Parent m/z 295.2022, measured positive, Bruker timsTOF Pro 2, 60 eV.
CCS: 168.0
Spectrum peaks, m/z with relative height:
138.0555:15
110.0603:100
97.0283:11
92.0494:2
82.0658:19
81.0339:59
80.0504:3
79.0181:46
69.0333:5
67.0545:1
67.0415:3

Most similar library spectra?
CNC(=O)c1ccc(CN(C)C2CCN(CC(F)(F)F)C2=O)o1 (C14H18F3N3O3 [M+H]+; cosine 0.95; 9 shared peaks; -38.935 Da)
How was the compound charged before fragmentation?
[M+H]+
What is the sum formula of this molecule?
C16H26N2O3
Which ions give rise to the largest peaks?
138.0555 C7H8NO2+; 110.0603 C6H8NO+; 82.0658 C5H8N+; 81.0339 C5H5O+; 79.0181 C5H3O+
Structural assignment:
CNC(=O)c1ccc(CN(C)CC2(O)CCC(C)CC2)o1
